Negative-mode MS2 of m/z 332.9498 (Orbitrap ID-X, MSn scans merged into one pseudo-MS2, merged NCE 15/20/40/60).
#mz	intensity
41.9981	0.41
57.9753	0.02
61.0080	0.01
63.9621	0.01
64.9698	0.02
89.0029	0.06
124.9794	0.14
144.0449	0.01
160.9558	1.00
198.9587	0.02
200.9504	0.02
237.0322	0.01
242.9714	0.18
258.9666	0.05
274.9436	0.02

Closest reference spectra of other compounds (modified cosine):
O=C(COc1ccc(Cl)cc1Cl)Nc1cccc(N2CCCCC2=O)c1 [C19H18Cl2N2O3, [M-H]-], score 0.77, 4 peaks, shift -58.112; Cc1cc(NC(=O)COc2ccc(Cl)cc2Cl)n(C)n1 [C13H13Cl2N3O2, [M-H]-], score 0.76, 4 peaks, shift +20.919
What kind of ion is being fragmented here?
[M-H]-
Which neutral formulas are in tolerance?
C11F5N2O3P (+1.2 ppm), C15H2ClF3N2S (-2.6 ppm), C11H8Cl2N2O4S (-3.3 ppm); 43 CHNOPSFCl formulas within 5 ppm
Empirical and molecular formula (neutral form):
C11H8Cl2N2O4S
Major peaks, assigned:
242.9714 C9H5Cl2N2O2-, 160.9558 C6H3Cl2O-, 124.9794 C6H2ClO-, 89.0029 C6HO-
Which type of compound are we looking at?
Halobenzenes
Propose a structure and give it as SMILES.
o1c(COc2ccc(Cl)cc2Cl)nnc1SCC(=O)O
